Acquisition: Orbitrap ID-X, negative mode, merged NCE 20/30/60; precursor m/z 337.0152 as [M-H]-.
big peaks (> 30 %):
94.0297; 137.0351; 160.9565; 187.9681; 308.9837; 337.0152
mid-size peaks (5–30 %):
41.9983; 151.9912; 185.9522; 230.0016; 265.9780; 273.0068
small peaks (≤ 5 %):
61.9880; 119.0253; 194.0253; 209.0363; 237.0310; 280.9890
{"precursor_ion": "C15H11Cl2N2O3-", "neutral_losses": "C2H4 (ethylene) to 308.9837", "formula": "C15H12Cl2N2O3", "smiles": "O=C(NC1CCOc2c1ccc(Cl)c2Cl)c1cccc(=O)[nH]1"}
